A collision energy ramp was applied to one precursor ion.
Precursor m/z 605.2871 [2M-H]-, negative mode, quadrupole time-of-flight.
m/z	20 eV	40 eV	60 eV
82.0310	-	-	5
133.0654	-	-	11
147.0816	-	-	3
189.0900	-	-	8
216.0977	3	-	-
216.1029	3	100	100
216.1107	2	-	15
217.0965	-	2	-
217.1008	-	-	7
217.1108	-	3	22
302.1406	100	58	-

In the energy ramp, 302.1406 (C17H20NO4-) starts as the base peak and 216.1029 (C13H14NO2-) ends as it.
FRAGMENTS	302.1406 C17H20NO4-; 216.1029 C13H14NO2-; 133.0654 C9H9O-
FORMULA	C17H21NO4
SMILES	CC(CN(C(=O)c1ccc2c(c1)CCOC2)C1CC1)C(=O)O
NAME	3-[N-cyclopropyl-1-(3,4-dihydro-1H-2-benzopyran-6-yl)formamido]-2-methylpropanoic acid
